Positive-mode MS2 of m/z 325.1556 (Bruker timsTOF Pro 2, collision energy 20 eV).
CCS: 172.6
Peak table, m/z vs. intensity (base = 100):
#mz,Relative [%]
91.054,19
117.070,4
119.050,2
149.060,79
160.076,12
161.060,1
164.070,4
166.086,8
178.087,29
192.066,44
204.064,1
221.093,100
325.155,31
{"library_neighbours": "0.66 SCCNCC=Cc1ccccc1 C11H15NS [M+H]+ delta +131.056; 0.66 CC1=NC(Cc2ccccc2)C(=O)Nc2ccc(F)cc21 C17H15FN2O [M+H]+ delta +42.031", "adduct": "[M+H]+", "candidate_formulas": "C18H25ClO3 (-2.8 ppm), C19H20N2O3 (+2.9 ppm), C13H22F2N2O5 (-4.2 ppm), C16H24ClF3O (+4.8 ppm), C14H26FO5P (-5.8 ppm); 42 CHNOPSFCl formulas within 10 ppm", "formula": "C19H20N2O3", "smiles": "O=C(NCCc1ccc2c(c1)OCO2)N1CCC1c1ccccc1", "name": "N-[2-(1,3-dioxaindan-5-yl)ethyl]-2-phenylazetidine-1-carboxamide"}
